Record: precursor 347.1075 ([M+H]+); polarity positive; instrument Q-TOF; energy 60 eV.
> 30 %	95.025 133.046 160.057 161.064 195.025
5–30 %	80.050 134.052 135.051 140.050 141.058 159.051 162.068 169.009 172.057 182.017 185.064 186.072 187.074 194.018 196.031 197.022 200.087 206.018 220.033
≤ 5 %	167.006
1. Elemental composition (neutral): C17H16ClFN4O
2. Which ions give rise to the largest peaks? 194.018 C10H6ClFN+; 182.017 C9H6ClFN+; 167.006 C9H5ClF+; 161.064 C10H8FN+; 160.057 C10H7FN+; 140.050 C10H6N+; 133.046 C9H6F+; 95.025 C4H3N2O+
3. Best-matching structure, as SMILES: c1cc(C(=O)NCCc2c[nH]c3c(F)cc(Cl)cc23)n(C2CC2)n1
